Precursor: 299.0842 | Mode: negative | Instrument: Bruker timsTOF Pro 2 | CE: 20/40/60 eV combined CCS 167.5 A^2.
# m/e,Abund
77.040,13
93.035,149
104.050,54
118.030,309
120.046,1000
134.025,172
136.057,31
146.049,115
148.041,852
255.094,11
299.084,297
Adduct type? [M-H]-
Fragment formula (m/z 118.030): C7H4NO-
What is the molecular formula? C16H13FN2O3
Double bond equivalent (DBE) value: 11
Resolved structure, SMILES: O=C(Cn1c(=O)oc2ccccc21)NCc1ccc(F)cc1
Substance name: N-[(4-fluorophenyl)methyl]-2-(2-oxo-2,3-dihydro-1,3-benzoxazol-3-yl)acetamide
